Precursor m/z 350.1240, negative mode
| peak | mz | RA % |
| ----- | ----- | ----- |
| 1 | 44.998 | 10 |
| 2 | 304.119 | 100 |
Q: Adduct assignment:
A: [M+HCOO]-
Q: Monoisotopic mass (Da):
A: 305.1263
Q: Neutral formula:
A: C16H19NO5
Q: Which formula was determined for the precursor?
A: C17H20NO7-
Q: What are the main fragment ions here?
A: 304.119 C16H18NO5-
Q: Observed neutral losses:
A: CH2O2 (formic acid from the adduct) to 304.119
Q: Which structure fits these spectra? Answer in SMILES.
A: COc1cccc2cc(C(=O)NCC3(O)CCOCC3)oc12
Q: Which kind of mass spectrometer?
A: Orbitrap ID-X
Q: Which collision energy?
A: NCE 15%
